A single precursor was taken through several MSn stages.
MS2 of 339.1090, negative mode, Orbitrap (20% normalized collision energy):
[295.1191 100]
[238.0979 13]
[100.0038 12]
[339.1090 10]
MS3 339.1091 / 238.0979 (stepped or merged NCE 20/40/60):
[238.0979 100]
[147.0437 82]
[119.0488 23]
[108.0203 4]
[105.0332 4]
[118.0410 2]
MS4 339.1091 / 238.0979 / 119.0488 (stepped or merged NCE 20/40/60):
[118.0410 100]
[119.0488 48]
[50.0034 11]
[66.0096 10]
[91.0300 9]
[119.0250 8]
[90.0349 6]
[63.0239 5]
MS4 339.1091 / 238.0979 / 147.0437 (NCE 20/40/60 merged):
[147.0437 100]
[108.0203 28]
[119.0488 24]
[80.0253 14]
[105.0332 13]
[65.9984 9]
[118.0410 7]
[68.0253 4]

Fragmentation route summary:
C17H15N4O4-, minus C3H3NO3 gives C14H12N3O-, minus C8H7O gives C6H5N3-
C17H15N4O4-, minus C3H3NO3 gives C14H12N3O-, minus C7H7 gives C7H5N3O-
Note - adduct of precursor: [M-H]-. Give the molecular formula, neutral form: C17H16N4O4. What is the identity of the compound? Enarodustat. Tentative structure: O=C(O)CNC(=O)c1c(=O)cc(CCc2ccccc2)n2[nH]cnc12.
